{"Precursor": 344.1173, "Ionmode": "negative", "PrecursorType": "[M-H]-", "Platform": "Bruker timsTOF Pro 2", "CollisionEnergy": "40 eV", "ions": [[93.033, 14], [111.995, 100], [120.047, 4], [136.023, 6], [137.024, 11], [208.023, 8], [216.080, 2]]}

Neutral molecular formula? C18H20ClN3O2. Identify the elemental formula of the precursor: C18H19ClN3O2-. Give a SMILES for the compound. COc1ccccc1N1CCC(CNC(=O)c2ccncc2Cl)C1.
